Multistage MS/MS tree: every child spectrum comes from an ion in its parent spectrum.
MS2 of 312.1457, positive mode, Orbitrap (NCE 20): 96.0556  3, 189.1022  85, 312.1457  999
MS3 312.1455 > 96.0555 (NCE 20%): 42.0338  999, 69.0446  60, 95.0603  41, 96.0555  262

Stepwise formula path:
C16H18N5O2+ -(C12H12N2O2)-> C4H6N3+
{"adduct": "[M+H]+", "formula": "C16H17N5O2", "smiles": "COc1ccc(-c2cc(C(=O)Nc3cnn(C)c3)n(C)n2)cc1"}
